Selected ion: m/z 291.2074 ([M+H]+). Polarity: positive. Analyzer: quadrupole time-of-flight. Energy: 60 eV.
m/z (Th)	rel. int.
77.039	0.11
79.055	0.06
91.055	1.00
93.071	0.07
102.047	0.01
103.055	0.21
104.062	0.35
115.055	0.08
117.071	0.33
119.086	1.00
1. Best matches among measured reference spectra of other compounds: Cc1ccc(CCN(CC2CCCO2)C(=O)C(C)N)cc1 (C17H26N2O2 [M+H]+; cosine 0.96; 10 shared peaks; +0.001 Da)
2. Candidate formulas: C17H26N2O2 (+2.4 ppm), C10H23FN8O (+7.7 ppm), C14H30N2O2S (-9.2 ppm); 8 CHNOPSFCl formulas within 10 ppm
3. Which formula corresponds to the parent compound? C17H26N2O2
4. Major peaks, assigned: 119.086 C9H11+, 104.062 C8H8+, 91.055 C7H7+
5. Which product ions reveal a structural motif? 91.055 = benzyl/tropylium, 77.039 = phenyl
6. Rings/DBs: 6
7. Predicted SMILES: CCc1ccc(CN2CCC(N(C)CC(=O)O)CC2)cc1
